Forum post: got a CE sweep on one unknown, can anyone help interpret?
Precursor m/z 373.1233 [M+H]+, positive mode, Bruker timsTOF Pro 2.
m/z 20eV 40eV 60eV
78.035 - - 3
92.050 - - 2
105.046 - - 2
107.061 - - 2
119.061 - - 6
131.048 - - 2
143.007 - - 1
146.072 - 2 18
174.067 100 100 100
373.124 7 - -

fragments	174.067 C9H8N3O+
formula	C19H18ClFN4O
smiles	Cc1cc(C)n2ncc(C(=O)N(Cc3c(F)cccc3Cl)C3CC3)c2n1
name	N-[(2-chloro-6-fluorophenyl)methyl]-N-cyclopropyl-5,7-dimethylpyrazolo[1,5-a]pyrimidine-3-carboxamide
